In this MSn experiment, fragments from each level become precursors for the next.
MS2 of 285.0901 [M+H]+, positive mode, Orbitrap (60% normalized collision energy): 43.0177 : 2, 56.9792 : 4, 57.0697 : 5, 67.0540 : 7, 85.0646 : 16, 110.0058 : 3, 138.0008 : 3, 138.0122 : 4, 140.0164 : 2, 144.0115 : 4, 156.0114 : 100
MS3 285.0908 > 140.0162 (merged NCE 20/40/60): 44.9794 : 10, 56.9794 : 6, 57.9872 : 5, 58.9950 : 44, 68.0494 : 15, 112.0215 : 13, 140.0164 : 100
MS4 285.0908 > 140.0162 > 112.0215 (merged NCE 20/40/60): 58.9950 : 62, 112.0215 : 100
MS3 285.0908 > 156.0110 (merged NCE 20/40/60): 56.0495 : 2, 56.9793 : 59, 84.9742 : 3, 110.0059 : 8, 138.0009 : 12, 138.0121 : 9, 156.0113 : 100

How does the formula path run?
C12H17N2O4S+ -(C6H11NO3)-> C6H6NOS+ -(CO)-> C5H6NS+
C12H17N2O4S+ -(C6H11NO2)-> C6H6NO2S+
{"formula": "C12H16N2O4S", "smiles": "O=C(O)c1csc(CCNC(=O)C2CCCCO2)n1"}
